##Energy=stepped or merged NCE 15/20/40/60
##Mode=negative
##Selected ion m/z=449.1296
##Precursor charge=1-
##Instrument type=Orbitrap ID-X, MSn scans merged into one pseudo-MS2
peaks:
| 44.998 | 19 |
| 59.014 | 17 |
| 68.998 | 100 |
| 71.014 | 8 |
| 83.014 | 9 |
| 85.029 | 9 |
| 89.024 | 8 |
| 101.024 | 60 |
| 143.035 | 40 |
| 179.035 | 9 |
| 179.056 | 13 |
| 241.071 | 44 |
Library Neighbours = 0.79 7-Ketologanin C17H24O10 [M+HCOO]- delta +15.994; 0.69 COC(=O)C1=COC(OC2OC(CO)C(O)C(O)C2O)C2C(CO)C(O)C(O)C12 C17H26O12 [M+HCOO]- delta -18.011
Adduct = [M+HCOO]-
Formula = C17H24O11
Diagnostic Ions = 59.014 = acetate or sugar cross-ring ion
Np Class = Terpenoids > Monoterpenoids > Iridoids monoterpenoids
Groups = ester, alcohol, methoxy, glycoside
Name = Theviridoside
Smiles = COC(=O)C1=COC(OC2OC(CO)C(O)C(O)C2O)C2C(CO)=CCC12O
Reported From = Thevetia peruviana, Recordia reitzii and 3 more
